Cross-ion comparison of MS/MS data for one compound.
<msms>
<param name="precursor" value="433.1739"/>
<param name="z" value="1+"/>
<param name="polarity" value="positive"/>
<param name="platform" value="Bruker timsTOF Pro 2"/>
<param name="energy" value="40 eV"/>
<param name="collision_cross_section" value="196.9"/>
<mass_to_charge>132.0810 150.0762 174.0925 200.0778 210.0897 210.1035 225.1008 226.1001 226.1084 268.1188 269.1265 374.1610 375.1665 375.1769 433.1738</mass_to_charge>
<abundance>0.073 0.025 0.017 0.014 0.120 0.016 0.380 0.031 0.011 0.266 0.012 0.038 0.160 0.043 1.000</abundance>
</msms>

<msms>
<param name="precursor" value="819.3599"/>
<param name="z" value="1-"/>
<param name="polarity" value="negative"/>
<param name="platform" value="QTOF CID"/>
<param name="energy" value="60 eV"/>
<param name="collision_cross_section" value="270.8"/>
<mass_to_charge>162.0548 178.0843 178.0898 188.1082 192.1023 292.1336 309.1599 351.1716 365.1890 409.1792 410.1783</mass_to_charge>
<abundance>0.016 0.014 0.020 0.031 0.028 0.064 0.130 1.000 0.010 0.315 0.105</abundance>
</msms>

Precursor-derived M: 410.1847 from 433.1739 as [M+Na]+, 410.1836 from 819.3599 as [2M-H]-.
1. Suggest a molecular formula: C23H26N2O5
2. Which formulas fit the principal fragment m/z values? from the [2M-H]- precursor, 351.1716 C21H23N2O3-; 309.1599 C19H21N2O2-; 292.1336 C19H18NO2-; 188.1082 C12H14NO-
3. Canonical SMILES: CC(=O)N1CCc2ccccc2C1CC(=O)NCCc1ccc(OCC(=O)O)cc1
